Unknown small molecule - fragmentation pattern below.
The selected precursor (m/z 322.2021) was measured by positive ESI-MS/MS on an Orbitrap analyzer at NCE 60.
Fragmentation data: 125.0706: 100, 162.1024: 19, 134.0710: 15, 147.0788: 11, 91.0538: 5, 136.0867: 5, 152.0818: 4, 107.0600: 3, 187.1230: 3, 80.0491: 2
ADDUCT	[M+H]+
FORMULA	C19H23N5
SMILES	CCc1cnc(N2CC(n3c(C(C)C)nc4ccccc43)C2)nc1
